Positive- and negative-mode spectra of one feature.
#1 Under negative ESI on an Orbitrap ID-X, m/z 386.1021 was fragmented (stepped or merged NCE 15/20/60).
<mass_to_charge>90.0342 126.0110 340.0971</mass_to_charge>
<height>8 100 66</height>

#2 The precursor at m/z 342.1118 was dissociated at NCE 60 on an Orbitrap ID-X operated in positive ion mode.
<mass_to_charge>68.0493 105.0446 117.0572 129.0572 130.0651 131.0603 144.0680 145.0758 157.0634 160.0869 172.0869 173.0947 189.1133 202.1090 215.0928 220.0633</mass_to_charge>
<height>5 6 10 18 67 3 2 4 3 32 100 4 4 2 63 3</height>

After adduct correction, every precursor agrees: 341.1039 from 386.1021 as [M+HCOO]-; 341.1045 from 342.1118 as [M+H]+.
Best-fit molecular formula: C17H16ClN5O. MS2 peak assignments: from the [M+HCOO]- precursor, 340.0971 C17H15ClN5O-; 126.0110 C6H5ClN-; 90.0342 C6H4N-. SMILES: Cn1nc(-c2ccccn2)cc1CNC(=O)Nc1ccccc1Cl.
